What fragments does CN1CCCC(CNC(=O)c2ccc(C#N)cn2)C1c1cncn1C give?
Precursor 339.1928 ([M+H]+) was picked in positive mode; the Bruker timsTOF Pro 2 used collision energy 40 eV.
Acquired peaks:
110.097 : 100 / 83.061 : 30 / 161.108 : 23 / 95.061 : 23 / 204.114 : 19 / 308.152 : 12 / 135.093 : 12 / 149.108 : 10
CCS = 187.7
